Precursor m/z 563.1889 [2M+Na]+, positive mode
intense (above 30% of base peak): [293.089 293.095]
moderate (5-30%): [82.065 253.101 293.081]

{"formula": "C15H14N2O3", "fragments": "293.089 C15H14N2NaO3+; 82.065 C5H8N+", "groups": "pyridine, furan", "smiles": "Cc1oc(-c2ccco2)nc1Cn1cccc(C)c1=O", "instrument": "Bruker timsTOF Pro 2", "collision_energy": "60 eV", "ccs": "218.9"}
